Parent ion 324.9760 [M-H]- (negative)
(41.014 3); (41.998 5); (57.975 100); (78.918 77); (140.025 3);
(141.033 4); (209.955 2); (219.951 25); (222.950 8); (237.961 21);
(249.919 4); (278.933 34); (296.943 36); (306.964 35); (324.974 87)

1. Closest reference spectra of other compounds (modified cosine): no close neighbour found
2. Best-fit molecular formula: C11H11BrN4OS
3. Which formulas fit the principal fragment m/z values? 306.964 C11H8BrN4S-, 296.943 C9H6BrN4OS-, 78.918 Br-
4. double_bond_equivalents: 8
5. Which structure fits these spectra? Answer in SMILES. S(CC)c1nc(=O)c(-c2cc(Br)ccc2N)n[nH]1
6. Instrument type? Orbitrap ID-X, MSn scans merged into one pseudo-MS2
7. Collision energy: stepped or merged NCE 20/30/40/60
